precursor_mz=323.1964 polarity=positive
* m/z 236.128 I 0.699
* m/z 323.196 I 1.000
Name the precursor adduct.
[M+H]+
Neutral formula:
C17H26N2O4
Which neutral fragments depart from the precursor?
C4H9NO (morpholine) to 236.128
Ring/double-bond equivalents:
6
Elucidated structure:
COc1ccc(CC(=O)NCCCN2CCOCC2)cc1OC
Annotated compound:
2-(3,4-dimethoxyphenyl)-N-[3-(4-morpholinyl)propyl]acetamide
Which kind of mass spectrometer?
Orbitrap ID-X
CE:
NCE 20
